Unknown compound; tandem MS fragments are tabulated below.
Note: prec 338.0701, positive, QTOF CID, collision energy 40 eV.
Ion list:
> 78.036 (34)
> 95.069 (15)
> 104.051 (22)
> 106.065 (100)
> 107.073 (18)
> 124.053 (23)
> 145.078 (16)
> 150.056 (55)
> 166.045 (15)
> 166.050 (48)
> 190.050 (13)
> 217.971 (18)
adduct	[M+H]+
formula	C15H15NO6S
smiles	COc1ccc(O)c(S(=O)(=O)Nc2cccc(CC(=O)O)c2)c1
